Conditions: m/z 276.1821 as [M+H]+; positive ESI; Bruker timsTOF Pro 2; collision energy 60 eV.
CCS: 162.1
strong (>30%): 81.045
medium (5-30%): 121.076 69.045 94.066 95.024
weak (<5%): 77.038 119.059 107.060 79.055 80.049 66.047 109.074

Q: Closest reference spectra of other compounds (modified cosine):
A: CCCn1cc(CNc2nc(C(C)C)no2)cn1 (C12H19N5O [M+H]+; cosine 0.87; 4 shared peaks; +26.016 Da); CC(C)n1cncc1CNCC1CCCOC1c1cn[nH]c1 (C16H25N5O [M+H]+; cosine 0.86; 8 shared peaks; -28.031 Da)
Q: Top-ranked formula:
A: C14H21N5O
Q: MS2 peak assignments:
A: 121.076 C7H9N2+; 95.024 C4H3N2O+; 94.066 C6H8N+; 81.045 C4H5N2+; 69.045 C3H5N2+
Q: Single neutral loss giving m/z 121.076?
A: C7H13N3O
Q: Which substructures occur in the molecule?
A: secondary amine, imidazole, pyrazole
Q: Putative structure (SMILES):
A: c1cnc(CNCC2CCOC2c2ccnn2CC)[nH]1
Q: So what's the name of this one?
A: {[(2R,3S)-2-(1-ethyl-1H-pyrazol-5-yl)oxolan-3-yl]methyl}[(1H-imidazol-2-yl)methyl]amine
